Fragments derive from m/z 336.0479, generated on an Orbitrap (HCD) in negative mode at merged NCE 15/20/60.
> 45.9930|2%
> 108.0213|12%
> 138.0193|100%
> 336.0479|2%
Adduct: [M+Cl]-
Neutral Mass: 301.0798
Candidate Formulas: C11H10F3N5O2 (-0.5 ppm), C10H14F3NO6 (+3.9 ppm), C14H12FN5S (-4.1 ppm), C12H15NO8 (-4.2 ppm); 22 CHNOPSFCl formulas within 5 ppm
Formula: C12H15NO8
Fragments: 138.0193 C6H4NO3-
Smiles: O=[N+]([O-])c1ccccc1OC1OC(CO)C(O)C(O)C1O
